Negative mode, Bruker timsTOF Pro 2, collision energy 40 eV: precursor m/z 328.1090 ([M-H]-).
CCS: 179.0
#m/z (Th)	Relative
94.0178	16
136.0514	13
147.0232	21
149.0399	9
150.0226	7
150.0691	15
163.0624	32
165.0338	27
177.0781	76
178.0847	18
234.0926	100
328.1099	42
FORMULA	C12H19N5O4S
SMILES	O=C(c1cn[nH]c1)N1CCN(S(=O)(=O)N2CCOCC2)CC1
